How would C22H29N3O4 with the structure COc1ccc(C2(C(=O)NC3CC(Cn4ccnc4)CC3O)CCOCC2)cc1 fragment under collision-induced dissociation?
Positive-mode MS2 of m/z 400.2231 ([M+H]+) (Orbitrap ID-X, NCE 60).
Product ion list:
dominant, 30-100% | 69.0447 [C3H5N2+]; 121.0649 [C8H9O+]; 133.0649 [C9H9O+]; 135.0805 [C9H11O+]; 147.0806 [C10H11O+]; 161.0963 [C11H13O+]; 163.0756 [C10H11O2+]; 191.1069 [C12H15O2+]
intermediate, 5-30% | 79.0542 [C6H7+]; 97.0648 [C6H9O+]; 158.0728 [C11H10O+]; 173.0965 [C12H13O+]
